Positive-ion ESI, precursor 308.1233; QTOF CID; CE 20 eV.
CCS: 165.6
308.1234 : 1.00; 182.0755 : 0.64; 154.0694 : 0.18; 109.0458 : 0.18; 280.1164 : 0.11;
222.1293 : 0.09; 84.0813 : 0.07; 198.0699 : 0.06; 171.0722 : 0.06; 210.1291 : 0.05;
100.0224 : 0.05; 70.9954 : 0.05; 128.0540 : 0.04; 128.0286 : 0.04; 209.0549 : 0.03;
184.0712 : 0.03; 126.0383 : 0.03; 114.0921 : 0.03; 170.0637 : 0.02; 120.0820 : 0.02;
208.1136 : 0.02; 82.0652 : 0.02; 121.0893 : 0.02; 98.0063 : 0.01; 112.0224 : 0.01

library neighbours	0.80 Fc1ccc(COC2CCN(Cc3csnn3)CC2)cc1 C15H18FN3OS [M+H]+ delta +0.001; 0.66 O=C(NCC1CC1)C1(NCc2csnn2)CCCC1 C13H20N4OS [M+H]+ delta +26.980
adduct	[M+H]+
candidate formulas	C15H18FN3OS (+1.8 ppm), C20H15F2N (-4.0 ppm), C7H14F5N7O (-6.4 ppm), C10H21N5O2S2 (+7.7 ppm); 36 CHNOPSFCl formulas within 10 ppm
formula	C15H18FN3OS
smiles	c1snnc1CN1CCC(OCc2ccccc2F)CC1
